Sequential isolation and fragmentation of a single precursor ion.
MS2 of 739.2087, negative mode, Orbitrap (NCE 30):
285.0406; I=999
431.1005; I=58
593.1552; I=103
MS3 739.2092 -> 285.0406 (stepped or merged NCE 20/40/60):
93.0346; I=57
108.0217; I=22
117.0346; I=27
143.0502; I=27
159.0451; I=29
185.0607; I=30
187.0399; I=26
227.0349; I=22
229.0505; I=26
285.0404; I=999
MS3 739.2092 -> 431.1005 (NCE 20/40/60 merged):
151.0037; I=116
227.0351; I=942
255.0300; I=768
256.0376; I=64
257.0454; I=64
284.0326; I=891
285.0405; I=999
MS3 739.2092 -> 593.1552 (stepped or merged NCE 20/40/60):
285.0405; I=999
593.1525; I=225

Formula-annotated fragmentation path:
C33H39O19- -(C18H30O13)-> C15H9O6-
C33H39O19- -(C12H20O9)-> C21H19O10-
C33H39O19- -(C6H10O4)-> C27H29O15-
{"adduct": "[M-H]-", "formula": "C33H40O19", "np_class": "Shikimates and Phenylpropanoids > Flavonoids > Flavonols", "smiles": "O1C(C)C(O)C(O)C(OC2OC(CO)C(O)C(O)C2O)C1Oc1cc(O)c2c(=O)c(OC3OC(C)C(O)C(O)C3O)c(-c3ccc(O)cc3)oc2c1", "name": "Grosvenorine"}
